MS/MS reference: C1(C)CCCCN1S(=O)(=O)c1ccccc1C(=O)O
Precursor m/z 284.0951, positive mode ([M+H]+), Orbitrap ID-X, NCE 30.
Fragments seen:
83.086 999
55.054 773
184.007 739
184.990 634
196.007 408
100.112 152
121.029 119
84.081 93
266.085 62
98.096 29
